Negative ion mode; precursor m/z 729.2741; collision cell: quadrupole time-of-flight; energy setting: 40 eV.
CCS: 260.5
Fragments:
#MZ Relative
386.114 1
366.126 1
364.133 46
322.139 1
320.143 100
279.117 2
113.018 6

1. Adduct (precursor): [2M-H]-
2. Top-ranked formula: C17H23N3O4S
3. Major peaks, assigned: 113.018 C4H5N2S-
4. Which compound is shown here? 2-{[(1-cycloheptyl-5-oxopyrrolidin-3-yl)formamido]methyl}-1,3-thiazole-4-carboxylic acid
5. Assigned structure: O=C(O)c1csc(CNC(=O)C2CC(=O)N(C3CCCCCC3)C2)n1
